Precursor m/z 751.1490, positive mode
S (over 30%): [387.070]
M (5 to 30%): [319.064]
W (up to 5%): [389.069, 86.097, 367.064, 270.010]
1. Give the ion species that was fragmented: [2M+Na]+
2. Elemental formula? C16H14F2N4O2S
3. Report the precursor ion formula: C32H28F4N8NaO4S2+
4. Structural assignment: O=C(c1cnn2c(-c3cccs3)ccnc12)N1CCC(OC(F)F)C1
5. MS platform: Bruker timsTOF Pro 2
6. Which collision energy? 40 eV
7. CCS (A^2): 268.0
